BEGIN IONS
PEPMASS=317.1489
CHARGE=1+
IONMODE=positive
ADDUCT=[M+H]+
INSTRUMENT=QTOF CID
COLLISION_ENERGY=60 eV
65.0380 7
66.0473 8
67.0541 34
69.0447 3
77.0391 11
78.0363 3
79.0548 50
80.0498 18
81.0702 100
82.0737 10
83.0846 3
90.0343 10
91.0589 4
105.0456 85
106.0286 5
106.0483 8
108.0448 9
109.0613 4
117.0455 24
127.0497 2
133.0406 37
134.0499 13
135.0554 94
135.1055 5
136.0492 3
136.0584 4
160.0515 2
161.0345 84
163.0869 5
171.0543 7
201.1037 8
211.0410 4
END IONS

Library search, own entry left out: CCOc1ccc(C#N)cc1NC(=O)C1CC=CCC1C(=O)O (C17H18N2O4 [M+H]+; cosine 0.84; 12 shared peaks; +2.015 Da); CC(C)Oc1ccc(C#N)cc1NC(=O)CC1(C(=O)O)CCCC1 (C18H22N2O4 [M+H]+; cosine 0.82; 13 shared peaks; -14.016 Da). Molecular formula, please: C17H20N2O4. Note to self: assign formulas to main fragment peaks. 161.0345 C8H5N2O2+; 135.0554 C7H7N2O+; 105.0456 C6H5N2+; 81.0702 C6H9+; 79.0548 C6H7+. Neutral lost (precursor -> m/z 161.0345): C9H16O2. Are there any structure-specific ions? 77.0391 = phenyl. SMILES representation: CCOc1ccc(C#N)cc1NC(=O)CC1(C(=O)O)CCCC1.
